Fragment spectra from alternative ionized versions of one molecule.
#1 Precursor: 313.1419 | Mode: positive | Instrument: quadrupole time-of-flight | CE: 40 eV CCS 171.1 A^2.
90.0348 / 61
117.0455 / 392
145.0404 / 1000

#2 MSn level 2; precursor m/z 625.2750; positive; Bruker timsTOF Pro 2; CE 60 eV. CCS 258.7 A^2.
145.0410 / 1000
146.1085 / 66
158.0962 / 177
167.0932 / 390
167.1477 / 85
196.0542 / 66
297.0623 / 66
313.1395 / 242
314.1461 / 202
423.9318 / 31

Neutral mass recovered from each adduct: 312.1346 from 313.1419 as [M+H]+; 312.1339 from 625.2750 as [2M+H]+.
Which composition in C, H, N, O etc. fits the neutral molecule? C15H16N6O2. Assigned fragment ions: from the [2M+H]+ precursor, 313.1395 C15H17N6O2+; 167.0932 C7H11N4O+; 145.0410 C8H5N2O+. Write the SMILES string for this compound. COC1CC(c2ncn[nH]2)N(C(=O)c2cccc3[nH]ncc23)C1.
